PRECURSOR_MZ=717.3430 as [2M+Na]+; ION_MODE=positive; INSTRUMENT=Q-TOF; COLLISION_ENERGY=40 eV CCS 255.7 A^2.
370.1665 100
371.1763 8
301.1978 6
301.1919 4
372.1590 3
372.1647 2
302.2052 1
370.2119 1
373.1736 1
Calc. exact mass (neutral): 347.1780. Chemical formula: C17H25N5OS.
